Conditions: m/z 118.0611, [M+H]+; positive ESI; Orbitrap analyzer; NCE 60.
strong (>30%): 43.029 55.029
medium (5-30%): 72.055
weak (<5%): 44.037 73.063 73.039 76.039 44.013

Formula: C3H7N3O2
Class: Organic acids and derivatives / Carboxylic acids and derivatives
Smiles: NC(N)=NCC(=O)O
Name: glycocyamine
Reported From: Homo sapiens
